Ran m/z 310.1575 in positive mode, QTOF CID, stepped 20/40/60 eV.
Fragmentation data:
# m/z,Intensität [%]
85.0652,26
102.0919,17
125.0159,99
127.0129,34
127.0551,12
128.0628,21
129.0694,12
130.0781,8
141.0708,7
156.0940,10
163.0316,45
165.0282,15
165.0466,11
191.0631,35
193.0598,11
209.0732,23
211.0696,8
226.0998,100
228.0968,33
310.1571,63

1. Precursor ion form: [M+H]+
2. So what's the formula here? C17H24ClNO2
3. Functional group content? amide; benzene ring; aryl chloride
4. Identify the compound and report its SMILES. O1CCC(CNC(=O)CC(C)C)(c2ccc(Cl)cc2)CC1
5. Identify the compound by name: N-{[4-(4-chlorophenyl)oxan-4-yl]methyl}-3-methylbutanamide
